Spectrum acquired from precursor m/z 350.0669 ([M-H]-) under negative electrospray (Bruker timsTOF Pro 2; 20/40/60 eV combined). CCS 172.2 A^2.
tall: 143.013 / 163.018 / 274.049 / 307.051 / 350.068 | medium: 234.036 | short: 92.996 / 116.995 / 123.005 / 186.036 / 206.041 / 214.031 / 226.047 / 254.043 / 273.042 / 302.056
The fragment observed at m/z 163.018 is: C7H3F4-
Which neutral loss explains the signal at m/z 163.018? C8H5N5O
Chemical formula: C15H9F4N5O
rdbe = 12
Substructures: amide, benzene ring, trifluoromethyl, aryl fluoride
Can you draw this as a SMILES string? O=C(Nc1ccccc1-c1nn[nH]n1)c1cccc(C(F)(F)F)c1F
Identity: 2-fluoro-N-[2-(2H-1,2,3,4-tetrazol-5-yl)phenyl]-3-(trifluoromethyl)benzamide
